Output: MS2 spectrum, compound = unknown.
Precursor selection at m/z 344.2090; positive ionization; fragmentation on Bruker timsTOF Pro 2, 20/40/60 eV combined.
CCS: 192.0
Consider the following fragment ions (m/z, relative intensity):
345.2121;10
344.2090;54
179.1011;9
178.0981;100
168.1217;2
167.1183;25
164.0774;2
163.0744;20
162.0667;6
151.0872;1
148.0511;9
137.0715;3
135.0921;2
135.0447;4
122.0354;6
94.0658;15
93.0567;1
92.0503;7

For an [M+H]+ ion, the uncharged species has mass 344.2090 - 1.0073 = 343.2017 Da.
Within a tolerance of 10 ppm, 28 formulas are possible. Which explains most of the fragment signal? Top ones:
C15H26FN5O3 -0.7 ppm, 88%
C18H25N5O2 +2.6 ppm, 90%
C13H26ClN9 +5.1 ppm, 90%
C13H23F2N9 -7.9 ppm, 88%
C16H24F3N5 +9.7 ppm, 88%
C18H25N5O2 and C13H26ClN9 tie on the fragments. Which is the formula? C18H25N5O2 (+2.6 ppm, RDBE 9).
Top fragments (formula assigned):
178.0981 C9H12N3O+, loss of C9H14N2O
167.1183 C9H15N2O+, loss of C9H11N3O
148.0511 C7H6N3O+, loss of C11H20N2O
94.0658 C6H8N+, loss of C12H18N4O2
92.0503 C6H6N+, loss of C12H20N4O2
Fragment-to-structure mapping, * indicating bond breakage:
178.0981 *C(=O)Nc1cnc(C(C)(C)C)nc1
167.1183 *N(CCOC)Cc1cccnc1
148.0511 *NC(=O)N(*)Cc1cccnc1
94.0658 *Cc1cccnc1
ID: COCCN(Cc1cccnc1)C(=O)Nc1cnc(C(C)(C)C)nc1  FORMULA: C18H25N5O2
